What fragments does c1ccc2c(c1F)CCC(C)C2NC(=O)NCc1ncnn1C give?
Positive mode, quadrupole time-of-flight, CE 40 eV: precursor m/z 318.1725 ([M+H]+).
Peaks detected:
mz	Abundance	Ion
84.056	64	C3H6N3+
96.056	72
109.045	16	C7H6F+
113.083	75	C4H9N4+
115.053	3	C9H7+
123.061	13	C8H8F+
134.054	2	C9H7F+
135.061	41	C9H8F+
139.063	5	C5H7N4O+
143.086	3
148.068	8	C10H9F+
161.076	6	C11H10F+
163.092	100	C11H12F+
